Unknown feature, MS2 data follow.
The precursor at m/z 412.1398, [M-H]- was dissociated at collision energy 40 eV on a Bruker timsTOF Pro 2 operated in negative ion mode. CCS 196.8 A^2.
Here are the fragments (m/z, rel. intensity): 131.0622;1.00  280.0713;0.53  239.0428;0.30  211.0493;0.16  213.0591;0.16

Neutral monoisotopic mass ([M-H]-): 412.1398 + 1.0073 = 413.1471 Da
Within 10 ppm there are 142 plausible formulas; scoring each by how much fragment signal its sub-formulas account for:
C12H21F2N7O7 +0.1 ppm, 100%
C16H24N5O6P +1.6 ppm, 100%
C17H20N9O2P -1.6 ppm, 100%
C21H18F3N5O +1.8 ppm, 100%
C18H20ClN9O -2.1 ppm, 100%
While C21H18F3N5O and C12H21F2N7O7 explain an equal share of the peaks, the assignment goes to C21H18F3N5O (+1.8 ppm, RDBE 14).
Sub-formulas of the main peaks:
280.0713 C13H9F3N3O-, loss of C8H8N2
211.0493 C10H6F3N2-, loss of C11H11N3O
Structural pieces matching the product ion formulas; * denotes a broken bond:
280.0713 *C(=O)Cc1c(C)nn(-c2ccc(C(F)(F)F)cn2)c1C
It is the C21H18F3N5O compound drawn as Cc1nn(-c2ccc(C(F)(F)F)cn2)c(C)c1CC(=O)Nc1cccc2[nH]ccc12.
